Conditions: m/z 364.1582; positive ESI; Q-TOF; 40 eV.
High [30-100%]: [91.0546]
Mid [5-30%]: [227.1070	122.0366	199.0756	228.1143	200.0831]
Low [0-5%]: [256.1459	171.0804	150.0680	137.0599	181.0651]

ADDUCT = [M+H]+
FORMULA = C19H25NO4S
SMILES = O(CC)c1ccc(OCC)c(S(=O)(=O)N(CC)Cc2ccccc2)c1
